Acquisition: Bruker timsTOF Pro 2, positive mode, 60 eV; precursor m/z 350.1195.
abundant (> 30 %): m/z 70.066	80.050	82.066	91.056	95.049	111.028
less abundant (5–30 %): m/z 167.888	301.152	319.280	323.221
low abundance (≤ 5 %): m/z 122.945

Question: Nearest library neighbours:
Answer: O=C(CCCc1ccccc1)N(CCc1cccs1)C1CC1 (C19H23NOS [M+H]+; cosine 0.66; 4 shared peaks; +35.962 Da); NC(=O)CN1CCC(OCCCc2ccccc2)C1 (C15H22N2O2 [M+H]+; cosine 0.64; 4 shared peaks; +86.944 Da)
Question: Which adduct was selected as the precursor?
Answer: [M+NH4]+
Question: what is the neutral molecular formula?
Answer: C13H20N2O4S2
Question: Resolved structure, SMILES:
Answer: Cc1ccc(S(=O)(=O)N(CCNS(C)(=O)=O)C2CC2)cc1
Question: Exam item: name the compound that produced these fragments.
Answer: N-[2-(N-cyclopropyl-4-methylbenzenesulfonamido)ethyl]methanesulfonamide
